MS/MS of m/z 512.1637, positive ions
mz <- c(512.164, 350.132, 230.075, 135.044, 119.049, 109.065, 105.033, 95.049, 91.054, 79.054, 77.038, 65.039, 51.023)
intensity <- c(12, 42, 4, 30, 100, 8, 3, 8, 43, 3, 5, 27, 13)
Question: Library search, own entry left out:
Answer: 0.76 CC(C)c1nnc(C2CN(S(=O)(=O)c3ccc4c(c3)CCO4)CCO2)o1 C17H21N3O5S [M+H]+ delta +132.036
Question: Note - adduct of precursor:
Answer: [M+H]+
Question: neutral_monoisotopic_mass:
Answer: 511.1566
Question: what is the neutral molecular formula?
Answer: C29H25N3O4S
Question: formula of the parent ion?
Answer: C29H26N3O4S+
Question: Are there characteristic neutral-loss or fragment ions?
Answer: 135.044 = methylenedioxybenzyl or methoxybenzoyl, 105.033 = benzoyl, 91.054 = benzyl/tropylium, 77.038 = phenyl
Question: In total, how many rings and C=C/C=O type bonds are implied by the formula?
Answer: 19
Question: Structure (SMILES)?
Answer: Cc1ccccc1C(=O)N1CCc2cc(-c3nc(NC(=O)Cc4ccc5c(c4)OCO5)sc3C)ccc21
Question: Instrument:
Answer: Orbitrap ID-X, MSn scans merged into one pseudo-MS2
Question: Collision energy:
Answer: merged NCE 20/40/45/60
